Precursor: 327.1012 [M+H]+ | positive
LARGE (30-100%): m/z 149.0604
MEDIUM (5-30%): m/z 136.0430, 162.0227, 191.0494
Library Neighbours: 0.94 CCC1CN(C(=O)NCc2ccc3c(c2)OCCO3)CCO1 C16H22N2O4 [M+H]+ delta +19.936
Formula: C14H18N2O5S
Fragments: 162.0227 C5H8NO3S+; 149.0604 C9H9O2+; 136.0430 C4H10NO2S+
Smiles: O=C(NCc1ccc2c(c1)OCCO2)N1CCS(=O)(=O)CC1
Instrument: Bruker timsTOF Pro 2
Collision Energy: 20 eV
Ccs: 176.7
